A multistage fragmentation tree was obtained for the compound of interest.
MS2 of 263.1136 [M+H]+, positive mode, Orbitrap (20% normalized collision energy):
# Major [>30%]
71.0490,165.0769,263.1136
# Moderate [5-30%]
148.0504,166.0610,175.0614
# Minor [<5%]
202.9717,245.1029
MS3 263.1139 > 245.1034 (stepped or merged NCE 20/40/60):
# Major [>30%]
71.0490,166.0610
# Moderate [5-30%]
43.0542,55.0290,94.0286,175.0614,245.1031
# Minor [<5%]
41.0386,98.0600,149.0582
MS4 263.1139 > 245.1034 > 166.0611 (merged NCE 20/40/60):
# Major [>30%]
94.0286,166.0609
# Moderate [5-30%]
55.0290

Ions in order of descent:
C12H15N4O3+ -(H2O)-> C12H13N4O2+ -(C5H5N)-> C7H8N3O2+
1. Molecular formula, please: C12H14N4O3
2. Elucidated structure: O=C(NCc1nc(-c2ccco2)n[nH]1)C1CCCO1
